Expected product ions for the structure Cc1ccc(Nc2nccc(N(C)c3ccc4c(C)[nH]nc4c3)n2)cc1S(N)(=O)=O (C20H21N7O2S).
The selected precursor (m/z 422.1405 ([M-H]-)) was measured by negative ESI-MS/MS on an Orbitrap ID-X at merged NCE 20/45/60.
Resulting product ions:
mz 61.970 intensity 4 [NOS-]
mz 78.973 intensity 4 [HNO2S-]
mz 79.981 intensity 11 [H2NO2S-]
mz 130.054 intensity 3 [C8H6N2-]
mz 158.072 intensity 3
mz 160.087 intensity 6 [C9H10N3-]
mz 210.033 intensity 4
mz 224.049 intensity 25
mz 342.146 intensity 10
mz 358.176 intensity 3
mz 406.108 intensity 10 [C19H16N7O2S-]
mz 422.139 intensity 100 [C20H20N7O2S-]
